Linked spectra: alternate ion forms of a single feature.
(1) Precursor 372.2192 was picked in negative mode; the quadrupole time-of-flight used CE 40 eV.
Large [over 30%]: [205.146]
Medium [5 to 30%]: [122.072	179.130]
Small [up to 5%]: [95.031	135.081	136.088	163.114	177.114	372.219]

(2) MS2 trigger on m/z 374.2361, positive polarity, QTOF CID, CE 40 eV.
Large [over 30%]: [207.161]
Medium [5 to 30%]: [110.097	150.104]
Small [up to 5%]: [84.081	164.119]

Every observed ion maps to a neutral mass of 373.2265 from 372.2192 as [M-H]-; 373.2288 from 374.2361 as [M+H]+.
What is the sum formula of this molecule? C20H28FN5O. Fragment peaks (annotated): from the [M-H]- precursor, 205.146 C11H17N4-; 179.130 C9H15N4-; 177.114 C9H13N4-; 136.088 C7H10N3-; 122.072 C6H8N3-. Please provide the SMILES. CCc1nc(C2CCN(C(C)C(=O)N(C)Cc3cccc(F)c3)CC2)n[nH]1.
